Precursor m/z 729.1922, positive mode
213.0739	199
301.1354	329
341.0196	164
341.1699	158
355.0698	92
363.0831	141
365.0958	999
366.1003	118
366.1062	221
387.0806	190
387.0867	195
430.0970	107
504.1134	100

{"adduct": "[2M+H]+", "formula": "C17H20N2O3S2", "smiles": "O=C(CCNS(=O)(=O)Cc1ccccc1)N1CCc2sccc2C1", "instrument": "Bruker timsTOF Pro 2", "collision_energy": "stepped 20/40/60 eV", "ccs": "245.9"}
